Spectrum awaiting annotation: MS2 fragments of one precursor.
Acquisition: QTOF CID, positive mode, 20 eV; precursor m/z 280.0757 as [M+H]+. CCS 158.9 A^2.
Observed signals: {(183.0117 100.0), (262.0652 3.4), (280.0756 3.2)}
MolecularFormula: C12H13N3O3S. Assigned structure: Cn1ccc(NC(=O)c2ccccc2S(C)(=O)=O)n1.
